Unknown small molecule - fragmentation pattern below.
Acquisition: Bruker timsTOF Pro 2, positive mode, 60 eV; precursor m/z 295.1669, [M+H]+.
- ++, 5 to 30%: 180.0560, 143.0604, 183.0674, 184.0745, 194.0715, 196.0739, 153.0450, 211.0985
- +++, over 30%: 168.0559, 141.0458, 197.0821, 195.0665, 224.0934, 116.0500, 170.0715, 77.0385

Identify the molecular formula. C16H18N6
Which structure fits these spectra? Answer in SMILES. c1ccc(-n2ncc3c(N4CCCNCC4)ncnc32)cc1
